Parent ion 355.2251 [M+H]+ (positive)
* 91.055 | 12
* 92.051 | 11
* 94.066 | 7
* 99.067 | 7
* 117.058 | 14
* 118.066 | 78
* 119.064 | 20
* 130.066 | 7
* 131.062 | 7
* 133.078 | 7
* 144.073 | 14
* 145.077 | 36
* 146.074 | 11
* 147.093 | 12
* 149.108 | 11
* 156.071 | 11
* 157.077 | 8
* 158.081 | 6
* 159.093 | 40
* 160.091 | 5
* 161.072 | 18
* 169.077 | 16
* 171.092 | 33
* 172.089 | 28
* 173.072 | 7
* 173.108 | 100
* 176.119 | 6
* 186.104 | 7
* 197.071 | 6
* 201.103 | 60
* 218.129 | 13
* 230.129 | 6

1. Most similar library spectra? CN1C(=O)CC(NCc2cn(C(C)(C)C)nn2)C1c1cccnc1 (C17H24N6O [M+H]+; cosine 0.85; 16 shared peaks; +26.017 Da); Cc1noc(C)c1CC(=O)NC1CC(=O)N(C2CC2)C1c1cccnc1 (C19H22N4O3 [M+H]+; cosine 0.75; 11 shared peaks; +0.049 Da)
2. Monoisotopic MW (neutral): 354.2168
3. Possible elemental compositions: C16H35FN2OS2 (+1.0 ppm), C19H26N6O (+2.9 ppm), C14H26F4N6 (+6.5 ppm), C18H30N2O5 (+6.6 ppm); 34 CHNOPSFCl formulas within 10 ppm
4. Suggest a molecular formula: C19H26N6O
5. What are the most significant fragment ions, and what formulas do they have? 201.103 C12H13N2O+; 173.108 C11H13N2+; 172.089 C10H10N3+; 171.092 C11H11N2+; 161.072 C9H9N2O+; 159.093 C10H11N2+; 145.077 C9H9N2+; 118.066 C8H8N+
6. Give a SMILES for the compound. CC(C)(C)n1cc(CNC2CC(=O)N(C3CC3)C2c2cccnc2)nn1
7. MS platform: Bruker timsTOF Pro 2
8. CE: 40 eV
9. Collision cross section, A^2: 191.4
